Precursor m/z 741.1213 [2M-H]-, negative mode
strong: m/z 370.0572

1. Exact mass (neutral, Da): 371.0639
2. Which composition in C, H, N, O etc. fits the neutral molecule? C16H15F2NO5S
3. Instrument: Bruker timsTOF Pro 2
4. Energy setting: 20 eV
5. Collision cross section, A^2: 243.8
